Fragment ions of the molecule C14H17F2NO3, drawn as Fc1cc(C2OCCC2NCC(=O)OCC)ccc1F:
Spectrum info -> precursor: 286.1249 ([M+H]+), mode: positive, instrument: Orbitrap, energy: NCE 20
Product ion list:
peak_mz: 183.062 256.114 127.035 268.115 286.125 104.071 182.078 228.083 155.067 194.078 141.015 153.051 165.051 168.062 240.083
relative abundance: 999 434 226 189 188 102 91 88 77 46 41 37 35 24 21
assignment: [C10H9F2O+] [C13H16F2NO2+] [C7H5F2+] [C14H16F2NO2+] [C14H18F2NO3+] [C4H10NO2+] [C10H10F2N+] [C11H12F2NO2+] [C9H9F2+] [C11H10F2N+] [C7H3F2O+] [C9H7F2+] [C10H7F2+] [C9H8F2N+] [C12H12F2NO2+]
